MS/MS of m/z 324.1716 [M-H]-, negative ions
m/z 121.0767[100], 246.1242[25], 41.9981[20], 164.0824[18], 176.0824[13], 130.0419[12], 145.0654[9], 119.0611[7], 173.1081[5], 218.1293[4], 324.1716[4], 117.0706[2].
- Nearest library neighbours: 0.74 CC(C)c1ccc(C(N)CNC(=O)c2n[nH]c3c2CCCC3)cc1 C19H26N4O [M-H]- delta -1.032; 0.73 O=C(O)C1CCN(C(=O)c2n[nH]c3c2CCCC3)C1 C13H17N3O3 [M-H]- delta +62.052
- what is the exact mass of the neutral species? 325.1790
- Which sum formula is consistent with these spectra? C19H23N3O2
- Assigned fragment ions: 246.1242 C13H16N3O2-; 176.0824 C9H10N3O-; 164.0824 C8H10N3O-; 121.0767 C7H9N2-; 41.9981 CNO-
- What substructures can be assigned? amide, alcohol, benzene ring, pyrazole
- SMILES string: O=C(NCC1(C(O)c2ccccc2)CC1)c1n[nH]c2c1CCCC2
- Instrument: Orbitrap ID-X
- Which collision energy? NCE 45
